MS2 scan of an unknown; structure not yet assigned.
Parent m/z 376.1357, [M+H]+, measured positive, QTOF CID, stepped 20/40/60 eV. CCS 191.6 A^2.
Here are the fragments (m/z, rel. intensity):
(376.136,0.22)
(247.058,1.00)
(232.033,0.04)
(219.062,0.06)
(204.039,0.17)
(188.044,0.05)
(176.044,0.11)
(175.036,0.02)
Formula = C20H19F2NO4
Smiles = c1cc(-c2ccc(OC)cc2F)cc(F)c1C(=O)N1CCC(C(=O)O)CC1
